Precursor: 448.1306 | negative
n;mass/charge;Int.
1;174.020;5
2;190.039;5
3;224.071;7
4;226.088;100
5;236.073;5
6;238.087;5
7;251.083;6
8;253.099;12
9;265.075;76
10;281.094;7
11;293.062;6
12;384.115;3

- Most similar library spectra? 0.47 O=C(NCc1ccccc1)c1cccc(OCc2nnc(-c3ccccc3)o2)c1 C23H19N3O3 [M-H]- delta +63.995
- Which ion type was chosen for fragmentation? [M+HCOO]-
- Molecular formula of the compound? C23H18FN3O3
- Product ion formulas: 281.094 C16H13N2O3-, 251.083 C15H11N2O2-, 238.087 C15H12NO2-, 226.088 C14H12NO2-, 224.071 C14H10NO2-
- Can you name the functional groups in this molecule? amide, benzene ring, aryl fluoride
- 2D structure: O=C(NCc1ccccc1)c1cccc(OCc2nc(-c3ccc(F)cc3)no2)c1
- Instrument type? Bruker timsTOF Pro 2
- Collision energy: 40 eV
- CCS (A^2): 212.2
